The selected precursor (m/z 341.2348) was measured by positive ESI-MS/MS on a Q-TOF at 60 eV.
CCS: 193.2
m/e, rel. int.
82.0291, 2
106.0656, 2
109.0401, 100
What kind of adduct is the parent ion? [M+H]+. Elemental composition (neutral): C20H28N4O. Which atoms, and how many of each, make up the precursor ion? C20H29N4O+. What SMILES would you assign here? Cc1nn(C(C)(C)C)cc1C(=O)NC1CCN(c2ccccc2)CC1.
